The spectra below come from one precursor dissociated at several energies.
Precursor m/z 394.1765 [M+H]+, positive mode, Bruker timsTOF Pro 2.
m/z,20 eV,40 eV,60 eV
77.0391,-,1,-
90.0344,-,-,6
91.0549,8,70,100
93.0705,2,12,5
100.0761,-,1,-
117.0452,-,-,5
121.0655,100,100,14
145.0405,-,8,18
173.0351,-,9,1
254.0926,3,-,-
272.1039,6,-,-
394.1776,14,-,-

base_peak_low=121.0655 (C8H9O+); base_peak_high=91.0549 (C7H7+)
Annotate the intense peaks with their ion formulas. 145.0405 C8H5N2O+, 121.0655 C8H9O+, 93.0705 C7H9+, 91.0549 C7H7+
Determine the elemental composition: C22H23N3O4
Structure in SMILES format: COc1ccccc1COC1CCN(C(=O)c2n[nH]c3ccccc3c2=O)CC1
